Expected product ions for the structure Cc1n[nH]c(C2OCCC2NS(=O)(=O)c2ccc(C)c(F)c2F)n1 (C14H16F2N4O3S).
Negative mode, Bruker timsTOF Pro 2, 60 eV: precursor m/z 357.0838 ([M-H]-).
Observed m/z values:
Peak m/z, Abund
77.966, 15
82.042, 24
107.031, 51
109.046, 9
110.036, 49
112.051, 6
127.036, 100
142.047, 4
148.055, 5
149.052, 11
167.093, 4
174.048, 6
CCS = 176.3
